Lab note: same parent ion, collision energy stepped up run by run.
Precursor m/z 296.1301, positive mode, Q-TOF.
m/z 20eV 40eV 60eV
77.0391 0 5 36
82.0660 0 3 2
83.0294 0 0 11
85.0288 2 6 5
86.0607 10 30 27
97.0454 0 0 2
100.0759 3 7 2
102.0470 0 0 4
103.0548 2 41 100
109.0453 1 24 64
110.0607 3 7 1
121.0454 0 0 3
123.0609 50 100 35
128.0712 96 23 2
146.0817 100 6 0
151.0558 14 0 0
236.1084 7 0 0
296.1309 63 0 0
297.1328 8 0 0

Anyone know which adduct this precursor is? [M+H]+. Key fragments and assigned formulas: 151.0558 C9H8FO+; 146.0817 C6H12NO3+; 128.0712 C6H10NO2+; 123.0609 C8H8F+; 109.0453 C7H6F+; 86.0607 C4H8NO+; 77.0391 C6H5+. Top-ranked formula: C15H18FNO4. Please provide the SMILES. c1ccc(CCC(=O)N2CCOC(CC(=O)O)C2)c(F)c1.
